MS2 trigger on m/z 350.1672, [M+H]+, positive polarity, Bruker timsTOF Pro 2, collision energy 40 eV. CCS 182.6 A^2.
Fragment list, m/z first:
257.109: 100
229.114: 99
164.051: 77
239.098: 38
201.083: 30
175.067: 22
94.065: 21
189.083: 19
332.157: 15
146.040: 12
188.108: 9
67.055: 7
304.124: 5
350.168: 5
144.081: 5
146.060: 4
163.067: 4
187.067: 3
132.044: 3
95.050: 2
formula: C21H20FN3O
smiles: O=C(Nc1ccccc1)C1CCCN(c2ccc3ccc(F)cc3n2)C1
